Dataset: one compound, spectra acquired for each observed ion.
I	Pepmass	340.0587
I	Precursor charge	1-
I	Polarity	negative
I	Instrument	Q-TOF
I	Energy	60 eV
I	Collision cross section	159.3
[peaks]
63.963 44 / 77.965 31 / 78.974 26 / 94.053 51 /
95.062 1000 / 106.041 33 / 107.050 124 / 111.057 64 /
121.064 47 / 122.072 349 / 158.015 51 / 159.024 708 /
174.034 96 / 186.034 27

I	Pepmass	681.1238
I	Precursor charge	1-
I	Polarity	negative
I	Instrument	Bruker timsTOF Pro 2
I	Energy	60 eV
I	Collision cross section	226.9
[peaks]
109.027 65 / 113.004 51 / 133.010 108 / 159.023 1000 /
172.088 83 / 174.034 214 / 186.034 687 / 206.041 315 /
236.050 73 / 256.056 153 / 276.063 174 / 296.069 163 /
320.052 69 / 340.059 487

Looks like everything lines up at 341.0660 from 340.0587 as [M-H]-; 341.0655 from 681.1238 as [2M-H]- neutral.
Question: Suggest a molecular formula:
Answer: C11H14F3N3O4S
Question: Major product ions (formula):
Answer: from the [2M-H]- precursor, 236.050 C10H10N3O2S-, 186.034 C6H8N3O2S-, 174.034 C5H8N3O2S-, 159.023 C5H7N2O2S-, 133.010 C5H3F2O2-
Question: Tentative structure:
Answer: C1(C(F)(F)F)CN(S(=O)(=O)c2cn(C)c(C)n2)CC1C(=O)O
